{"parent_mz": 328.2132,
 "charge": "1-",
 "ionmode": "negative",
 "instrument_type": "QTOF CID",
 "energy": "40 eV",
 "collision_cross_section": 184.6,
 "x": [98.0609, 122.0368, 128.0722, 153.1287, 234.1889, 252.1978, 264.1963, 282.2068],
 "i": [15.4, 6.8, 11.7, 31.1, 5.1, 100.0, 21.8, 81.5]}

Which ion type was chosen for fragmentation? [M-H]-
Which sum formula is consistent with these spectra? C18H27N5O
Notes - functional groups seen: tertiary amine, pyridine, piperidine
Q: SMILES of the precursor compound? c1cc(C)cnc1OC1CCN(Cc2nnc(C)n2CCC)CC1
